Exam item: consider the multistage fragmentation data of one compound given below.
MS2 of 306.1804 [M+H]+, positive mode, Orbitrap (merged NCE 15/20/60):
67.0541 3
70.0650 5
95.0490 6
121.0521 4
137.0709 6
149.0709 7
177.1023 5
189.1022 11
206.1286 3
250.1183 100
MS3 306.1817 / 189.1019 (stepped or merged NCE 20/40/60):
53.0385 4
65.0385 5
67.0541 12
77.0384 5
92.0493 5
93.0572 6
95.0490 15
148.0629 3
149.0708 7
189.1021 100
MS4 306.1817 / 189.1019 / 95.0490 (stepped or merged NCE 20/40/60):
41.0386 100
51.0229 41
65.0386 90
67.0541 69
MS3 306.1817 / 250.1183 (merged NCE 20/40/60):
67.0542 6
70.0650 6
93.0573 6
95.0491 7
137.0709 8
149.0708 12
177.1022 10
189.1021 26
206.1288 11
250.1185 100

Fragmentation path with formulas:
C16H24N3O3+, minus C5H11NO2 gives C11H13N2O+
C16H24N3O3+, minus C4H8 gives C12H16N3O3+
Neutral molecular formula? C16H23N3O3. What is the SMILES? CC(C)(C)OC(=O)N1CC(Cn2nc(C3CC3)ccc2=O)C1.
